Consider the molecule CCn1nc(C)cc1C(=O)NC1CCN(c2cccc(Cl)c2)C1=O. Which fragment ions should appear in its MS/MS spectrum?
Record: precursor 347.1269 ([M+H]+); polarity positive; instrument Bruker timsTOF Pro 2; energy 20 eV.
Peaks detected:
109.0399 : 4; 111.0919 : 2; 137.0715 : 100;
180.1134 : 4; 194.0372 : 9; 329.1156 : 7;
347.1271 : 62
